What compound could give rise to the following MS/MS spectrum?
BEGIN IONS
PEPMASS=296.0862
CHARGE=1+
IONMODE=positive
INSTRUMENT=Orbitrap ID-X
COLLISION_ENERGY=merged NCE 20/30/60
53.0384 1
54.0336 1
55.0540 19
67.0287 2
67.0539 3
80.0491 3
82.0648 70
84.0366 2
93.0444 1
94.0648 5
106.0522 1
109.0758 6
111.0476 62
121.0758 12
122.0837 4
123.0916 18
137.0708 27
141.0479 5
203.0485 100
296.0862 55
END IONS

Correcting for [M+H]+, the parent compound comes out at 296.0862 - 1.0073 = 295.0789 Da.
Formula: C13H14FN3O2S, -0.5 ppm, RDBE 8 (one of 21 candidates at 5 ppm).
How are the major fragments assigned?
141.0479 C6H9N2S+, loss of C7H6FNO2
123.0916 C7H11N2+, loss of C6H4FNO2S
122.0837 C7H10N2+, loss of C6H5FNO2S
121.0758 C7H9N2+, loss of C6H6FNO2S
109.0758 C6H9N2+, loss of C7H6FNO2S
94.0648 C6H8N+, loss of C7H7FN2O2S
55.0540 C4H7+, loss of C9H8FN3O2S
Explained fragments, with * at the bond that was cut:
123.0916 *c1cn2c(n1)CCCC2
122.0837 *c1cn2c(n1)CCCC2
121.0758 *c1cn2c(n1)CCCC2
94.0648 *Nc1ccc(*)cc1
The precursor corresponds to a C13H14FN3O2S species with structure O=S(=O)(Nc1ccc(F)cc1)c1cn2c(n1)CCCC2.
